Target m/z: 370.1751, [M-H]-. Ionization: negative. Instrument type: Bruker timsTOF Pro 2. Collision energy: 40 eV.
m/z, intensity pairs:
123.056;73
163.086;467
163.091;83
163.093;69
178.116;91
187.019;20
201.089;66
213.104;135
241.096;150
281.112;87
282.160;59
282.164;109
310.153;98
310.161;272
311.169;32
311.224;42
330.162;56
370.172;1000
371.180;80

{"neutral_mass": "371.1821", "fragments": "330.162 C18H21FN3O2-; 310.153 C16H19F3N3-; 282.160 C17H20N3O-; 241.096 C12H12F3N2-; 213.104 C13H13N2O-; 163.086 C9H11N2O-", "formula": "C18H24F3N3O2", "rdbe": "7", "groups": "amide, pyridine, morpholine, trifluoromethyl", "smiles": "C1(C(=O)NCc2ccnc(N3CCOCC3)c2)CCCC(C(F)(F)F)C1"}
